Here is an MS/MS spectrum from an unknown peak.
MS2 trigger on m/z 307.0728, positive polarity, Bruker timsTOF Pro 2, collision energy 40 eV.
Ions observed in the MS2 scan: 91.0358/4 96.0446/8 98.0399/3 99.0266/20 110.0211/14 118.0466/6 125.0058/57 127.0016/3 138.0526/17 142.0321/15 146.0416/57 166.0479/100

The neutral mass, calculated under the [M+H]+ assumption, is 307.0728 - 1.0073 = 306.0655 Da.
Accurate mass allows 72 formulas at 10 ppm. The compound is C12H13F3N2O2S (+1.8 ppm, 6 rings plus double bonds).
The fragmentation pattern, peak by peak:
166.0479 C6H7F3NO+, loss of C6H7NOS
146.0416 C6H6F2NO+, loss of C6H8FNOS
142.0321 C6H8NOS+, loss of C6H6F3NO
138.0526 C5H7F3N+, loss of C7H7NO2S
125.0058 C6H5OS+, loss of C6H9F3N2O
118.0466 C5H6F2N+, loss of C7H8FNO2S
110.0211 C3H3F3N+, loss of C9H11NO2S
99.0266 C5H7S+, loss of C7H7F3N2O2
96.0446 C5H6NO+, loss of C7H8F3NOS
Substructure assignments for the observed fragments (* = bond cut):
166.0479 *C1CC(=O)N(CC(F)(F)F)C1
142.0321 *NC(=O)c1ccc(C)s1
125.0058 *C(=O)c1ccc(C)s1
110.0211 *CN(*)CC(F)(F)F
Identified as Cc1ccc(C(=O)NC2CC(=O)N(CC(F)(F)F)C2)s1 (molecular formula C12H13F3N2O2S).
